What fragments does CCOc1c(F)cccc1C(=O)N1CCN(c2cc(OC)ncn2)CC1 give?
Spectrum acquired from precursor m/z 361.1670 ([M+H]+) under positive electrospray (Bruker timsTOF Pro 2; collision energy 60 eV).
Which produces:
79.030;8 83.030;22(C5H4F+) 91.055;8(C7H7+) 109.043;17(C7H6F+)
111.024;16(C6H4FO+) 111.057;11 124.052;10 136.051;25(C6H6N3O+)
138.067;89(C6H8N3O+) 139.019;100(C7H4FO2+) 139.061;10 149.040;8(C9H6FO+)
152.082;24(C7H10N3O+) 179.093;11(C8H11N4O+) 193.109;37(C9H13N4O+) 195.124;17(C9H15N4O+)
